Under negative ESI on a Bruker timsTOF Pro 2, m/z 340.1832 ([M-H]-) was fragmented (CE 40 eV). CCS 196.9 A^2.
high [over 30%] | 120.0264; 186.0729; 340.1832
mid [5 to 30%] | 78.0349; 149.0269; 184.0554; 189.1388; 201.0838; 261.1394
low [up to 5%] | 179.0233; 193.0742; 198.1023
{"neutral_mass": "341.1903", "formula": "C20H24FN3O", "rdbe": "10", "smiles": "CC1CCN(CC(=O)NC(c2ccncc2)c2ccc(F)cc2)CC1", "name": "N-[(4-fluorophenyl)(pyridin-4-yl)methyl]-2-(4-methylpiperidin-1-yl)acetamide"}
